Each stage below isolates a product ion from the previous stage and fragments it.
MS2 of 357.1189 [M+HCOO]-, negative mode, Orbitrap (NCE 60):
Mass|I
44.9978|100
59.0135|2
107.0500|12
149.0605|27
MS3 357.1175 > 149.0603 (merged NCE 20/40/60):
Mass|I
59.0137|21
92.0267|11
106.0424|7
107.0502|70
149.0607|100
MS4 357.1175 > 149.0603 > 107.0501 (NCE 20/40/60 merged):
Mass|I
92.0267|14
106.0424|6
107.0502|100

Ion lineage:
C16H21O9- -(C7H12O7)-> C9H9O2- -(C2H2O)-> C7H7O-
{"formula": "C15H20O7", "smiles": "CC(=O)c1c(C)cccc1OC1OC(CO)C(O)C(O)C1O", "name": "Juniperoside III"}
